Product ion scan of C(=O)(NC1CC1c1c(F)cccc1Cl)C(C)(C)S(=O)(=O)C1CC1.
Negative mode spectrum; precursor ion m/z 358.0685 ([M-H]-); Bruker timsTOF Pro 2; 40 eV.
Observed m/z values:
large: 105.0018 [C3H5O2S-]; 107.0170 [C3H7O2S-]
medium: 63.9624 [O2S-]; 109.0045; 190.0069 [C10H5ClNO-]
small: 232.0548
CCS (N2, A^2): 180.8
